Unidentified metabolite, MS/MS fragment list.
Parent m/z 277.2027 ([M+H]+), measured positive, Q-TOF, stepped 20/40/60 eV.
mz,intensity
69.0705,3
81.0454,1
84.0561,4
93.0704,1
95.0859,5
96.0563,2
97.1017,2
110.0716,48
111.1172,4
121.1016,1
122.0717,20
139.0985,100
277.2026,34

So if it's [M+H]+, the molecule itself is 277.2027 - 1.0073 = 276.1954 Da.
Candidate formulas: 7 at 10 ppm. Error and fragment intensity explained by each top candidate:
C15H24N4O +1.5 ppm, 100%
C12H25FN4O2 -2.6 ppm, 63%
C13H29N2O2P -4.5 ppm, 98%
C8H21FN10 +7.1 ppm, 90%
Formula C15H24N4O matches the most product ion signal (+1.5 ppm, 6 rings plus double bonds).
Fragment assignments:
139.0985 C6H11N4+, loss of C9H14O
122.0717 C6H8N3+, loss of C9H17NO
111.1172 C8H15+, loss of C7H10N4O
110.0716 C5H8N3+, loss of C10H17NO
95.0859 C7H11+, loss of C8H14N4O
These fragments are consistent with 1-[3-(5-methyl-1H-1,2,4-triazol-3-yl)azetidin-1-yl]-2-(2-methylcyclohexyl)ethan-1-one, C15H24N4O (Cc1nc(C2CN(C(=O)CC3CCCCC3C)C2)n[nH]1).
